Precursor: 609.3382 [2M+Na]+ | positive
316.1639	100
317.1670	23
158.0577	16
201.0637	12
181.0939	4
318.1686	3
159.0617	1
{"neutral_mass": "293.1739", "formula": "C15H23N3O3", "precursor_ion": "C30H46N6NaO6+", "fragments": "316.1639 C15H23N3NaO3+, 201.0637 C9H10N2NaO2+, 158.0577 C8H9NNaO+", "name": "3-cyclopropyl-1-[(4,6-dimethyl-2-oxo-1,2-dihydropyridin-3-yl)methyl]-3-(2-methoxyethyl)urea", "smiles": "COCCN(C(=O)NCc1c(C)cc(C)[nH]c1=O)C1CC1", "instrument": "Bruker timsTOF Pro 2", "collision_energy": "20/40/60 eV combined", "ccs": "245.9"}
